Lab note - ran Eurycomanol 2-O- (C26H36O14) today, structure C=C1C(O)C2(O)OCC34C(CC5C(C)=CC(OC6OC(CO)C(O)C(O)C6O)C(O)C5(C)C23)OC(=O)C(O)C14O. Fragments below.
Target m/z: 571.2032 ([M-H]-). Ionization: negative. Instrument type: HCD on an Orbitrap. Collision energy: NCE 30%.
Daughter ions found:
m/z (Th);Relative %;label
507.1862;24;C25H31O11-
463.1966;100;C24H31O9-
301.1433;26;C18H21O4-
283.1329;62;C18H19O3-
125.0236;68;C6H5O3-
101.0237;38;C4H5O3-
89.0237;32;C3H5O3-
59.0132;31;C2H3O2-
